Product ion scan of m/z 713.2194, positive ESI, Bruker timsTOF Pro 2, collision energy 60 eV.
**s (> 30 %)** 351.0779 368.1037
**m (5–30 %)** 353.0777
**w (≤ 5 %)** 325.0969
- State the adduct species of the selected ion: [2M+Na]+
- Empirical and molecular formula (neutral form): C17H19N3O3S
